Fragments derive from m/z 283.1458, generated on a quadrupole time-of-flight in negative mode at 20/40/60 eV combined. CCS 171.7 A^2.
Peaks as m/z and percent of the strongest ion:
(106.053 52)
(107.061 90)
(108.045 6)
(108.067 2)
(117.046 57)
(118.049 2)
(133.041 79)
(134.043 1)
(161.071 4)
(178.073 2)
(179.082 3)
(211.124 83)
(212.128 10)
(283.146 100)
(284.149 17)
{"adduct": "[M-H]-", "formula": "C17H20N2O2", "smiles": "Cc1ccccc1CNc1ccccc1NC(=O)C(C)O", "name": "2-hydroxy-N-(2-{[(2-methylphenyl)methyl]amino}phenyl)propanamide"}
